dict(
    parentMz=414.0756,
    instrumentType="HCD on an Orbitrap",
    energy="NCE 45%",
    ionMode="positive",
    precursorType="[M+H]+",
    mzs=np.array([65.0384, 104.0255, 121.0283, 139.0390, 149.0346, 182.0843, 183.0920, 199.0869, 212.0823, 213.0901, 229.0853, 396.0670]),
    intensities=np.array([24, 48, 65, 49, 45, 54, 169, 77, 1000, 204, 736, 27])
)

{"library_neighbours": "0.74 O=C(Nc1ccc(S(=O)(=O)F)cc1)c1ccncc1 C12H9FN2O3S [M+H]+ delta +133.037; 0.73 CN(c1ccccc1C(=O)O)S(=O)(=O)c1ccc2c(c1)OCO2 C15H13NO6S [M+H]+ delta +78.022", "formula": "C19H15N3O6S", "fragments": "212.0823 C12H10N3O+, 199.0869 C12H11N2O+, 183.0920 C12H11N2+, 149.0346 C7H5N2O2+, 121.0283 C7H5O2+, 104.0255 C7H4O+", "smiles": "Cc1cc([N+](=O)[O-])c(NS(=O)(=O)c2cccc(C(=O)O)c2)cc1-c1cccnc1", "name": "Alofanib"}
